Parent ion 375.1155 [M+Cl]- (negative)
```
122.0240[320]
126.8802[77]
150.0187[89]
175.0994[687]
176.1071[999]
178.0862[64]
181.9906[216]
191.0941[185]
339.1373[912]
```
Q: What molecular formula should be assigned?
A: C16H24N2O4S
Q: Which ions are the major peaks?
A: 339.1373 C16H23N2O4S-
Q: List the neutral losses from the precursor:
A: ClH (hydrogen chloride) to 339.1373
Q: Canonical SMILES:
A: CC(C)(C)C(=O)Nc1ccc(S(=O)(=O)NCC2CCCO2)cc1
Q: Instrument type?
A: Orbitrap ID-X
Q: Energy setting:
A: NCE 60%
